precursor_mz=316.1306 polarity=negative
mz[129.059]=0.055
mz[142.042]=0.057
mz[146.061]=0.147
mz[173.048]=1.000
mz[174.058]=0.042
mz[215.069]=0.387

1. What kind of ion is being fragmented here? [M-H]-
2. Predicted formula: C16H19N3O4
3. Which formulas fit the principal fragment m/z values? 174.058 C10H8NO2-; 173.048 C10H7NO2-; 146.061 C9H8NO-; 129.059 C9H7N-
4. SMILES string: CC(NC(=O)c1cccc(C(=O)O)c1)c1nc(C(C)(C)C)no1
5. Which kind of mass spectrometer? Bruker timsTOF Pro 2
6. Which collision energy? 40 eV
7. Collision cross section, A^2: 189.3
